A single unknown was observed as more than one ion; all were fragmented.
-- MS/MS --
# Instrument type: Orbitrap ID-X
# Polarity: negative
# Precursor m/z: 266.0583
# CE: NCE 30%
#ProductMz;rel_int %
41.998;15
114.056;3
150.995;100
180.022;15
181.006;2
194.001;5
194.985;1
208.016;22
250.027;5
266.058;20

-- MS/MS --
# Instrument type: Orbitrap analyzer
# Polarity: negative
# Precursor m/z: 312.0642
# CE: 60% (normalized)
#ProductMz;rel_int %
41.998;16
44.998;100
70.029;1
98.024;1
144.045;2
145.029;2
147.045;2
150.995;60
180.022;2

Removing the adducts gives 267.0656 from 266.0583 as [M-H]-; 267.0660 from 312.0642 as [M+HCOO]-.
What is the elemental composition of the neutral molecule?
C13H14ClNO3
Fragmentation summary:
from the [M-H]- precursor, 250.027 C12H9ClNO3-; 208.016 C10H7ClNO2-; 180.022 C9H7ClNO-; 150.995 C8H4ClO-; 41.998 CNO-
Resolved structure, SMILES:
CC(C)(O)CNC(=O)c1ccc(Cl)c2occc12
Q: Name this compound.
7-chloro-N-(2-hydroxy-2-methylpropyl)-1-benzofuran-4-carboxamide
